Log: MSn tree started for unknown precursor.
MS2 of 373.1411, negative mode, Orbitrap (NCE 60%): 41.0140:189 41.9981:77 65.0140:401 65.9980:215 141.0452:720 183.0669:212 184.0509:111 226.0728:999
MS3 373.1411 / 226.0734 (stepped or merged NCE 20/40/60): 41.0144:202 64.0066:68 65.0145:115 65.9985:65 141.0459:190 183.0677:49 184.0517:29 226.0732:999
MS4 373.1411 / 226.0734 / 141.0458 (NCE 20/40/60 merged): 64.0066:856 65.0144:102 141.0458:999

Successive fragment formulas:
C20H17N6O2-, minus C9H9NO gives C11H8N5O-
Give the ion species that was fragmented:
[M-H]-
Deduce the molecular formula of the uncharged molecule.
C20H18N6O2
SMILES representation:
NC(=O)CC(Nc1nc2c(cnn2-c2ccccc2)c(=O)[nH]1)c1ccccc1
